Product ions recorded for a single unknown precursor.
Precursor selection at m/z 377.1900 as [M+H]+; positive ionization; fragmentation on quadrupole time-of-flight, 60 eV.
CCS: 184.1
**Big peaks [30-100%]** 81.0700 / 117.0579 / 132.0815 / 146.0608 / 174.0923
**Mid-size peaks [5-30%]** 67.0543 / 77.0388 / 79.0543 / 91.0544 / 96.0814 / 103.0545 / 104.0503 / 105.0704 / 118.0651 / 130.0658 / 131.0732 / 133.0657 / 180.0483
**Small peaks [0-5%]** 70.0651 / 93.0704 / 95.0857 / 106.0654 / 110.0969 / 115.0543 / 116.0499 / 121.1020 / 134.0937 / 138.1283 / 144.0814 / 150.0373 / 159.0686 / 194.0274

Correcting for [M+H]+, the parent compound comes out at 377.1900 - 1.0073 = 376.1827 Da.
10 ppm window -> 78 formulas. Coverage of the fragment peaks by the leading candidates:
C20H26ClFN4 -0.7 ppm, 98%
C20H28N2O3S +1.8 ppm, 100%
C15H23F3N6O2 -2.0 ppm, 99%
C16H27F2N4O2P -3.3 ppm, 99%
C14H29N6O2PS +4.5 ppm, 100%
Rather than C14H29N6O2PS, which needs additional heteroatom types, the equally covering C20H28N2O3S is selected (+1.8 ppm, RDBE 8).
Identify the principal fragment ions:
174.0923 C11H12NO+, loss of C9H17NO2S
146.0608 C9H8NO+, loss of C11H21NO2S
132.0815 C9H10N+, loss of C11H19NO3S
131.0732 C9H9N+, loss of C11H20NO3S
118.0651 C8H8N+, loss of C12H21NO3S
117.0579 C8H7N+, loss of C12H22NO3S
105.0704 C8H9+, loss of C12H20N2O3S
81.0700 C6H9+, loss of C14H20N2O3S
79.0543 C6H7+, loss of C14H22N2O3S
Interpreted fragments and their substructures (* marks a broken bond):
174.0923 *c1ccc2c(c1)N(C(C)=O)CCC2
132.0815 *c1ccc2c(c1)N(*)CCC2
131.0732 *c1ccc2c(c1)N(*)CCC2
81.0700 *C(*)C1CCCC1
With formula C20H28N2O3S, the structure that explains the spectrum is CC(=O)N1CCCc2ccc(S(=O)(=O)N3CCCC3C3CCCC3)cc21.
